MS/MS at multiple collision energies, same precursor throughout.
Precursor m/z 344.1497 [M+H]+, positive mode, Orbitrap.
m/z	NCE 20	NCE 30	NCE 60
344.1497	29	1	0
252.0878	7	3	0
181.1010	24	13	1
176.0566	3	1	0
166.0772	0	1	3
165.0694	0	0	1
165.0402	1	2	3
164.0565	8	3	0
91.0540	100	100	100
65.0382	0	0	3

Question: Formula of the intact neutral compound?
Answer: C20H17N5O
Question: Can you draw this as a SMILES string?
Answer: O=C(c1nc2ncccn2n1)N(Cc1ccccc1)Cc1ccccc1
